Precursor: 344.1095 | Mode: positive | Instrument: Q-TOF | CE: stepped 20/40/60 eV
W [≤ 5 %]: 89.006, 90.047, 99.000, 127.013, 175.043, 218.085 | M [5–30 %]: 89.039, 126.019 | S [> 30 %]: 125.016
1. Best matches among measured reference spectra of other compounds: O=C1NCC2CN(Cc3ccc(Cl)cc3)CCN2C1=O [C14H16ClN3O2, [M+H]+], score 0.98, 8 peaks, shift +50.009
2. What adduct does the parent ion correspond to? [M+H]+
3. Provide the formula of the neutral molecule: C16H22ClNO3S
4. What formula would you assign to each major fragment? 218.085 C9H16NO3S+, 125.016 C7H6Cl+, 89.039 C7H5+
5. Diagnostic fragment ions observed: 125.016 = chlorobenzyl
6. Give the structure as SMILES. CCN(Cc1cccc(Cl)c1)C(=O)C(C)(C)S(=O)(=O)C1CC1
7. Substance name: N-[(3-chlorophenyl)methyl]-2-(cyclopropanesulfonyl)-N-ethyl-2-methylpropanamide
